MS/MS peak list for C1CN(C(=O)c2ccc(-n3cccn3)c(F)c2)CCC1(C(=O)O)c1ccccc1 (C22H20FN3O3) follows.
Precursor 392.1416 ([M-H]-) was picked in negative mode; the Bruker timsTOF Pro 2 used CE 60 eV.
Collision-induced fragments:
strong (>30%): 114.033 141.047 196.050 [C11H6N3O-]
medium (5-30%): 141.043 143.062 [C9H7N2-] 186.093
weak (<5%): 185.126
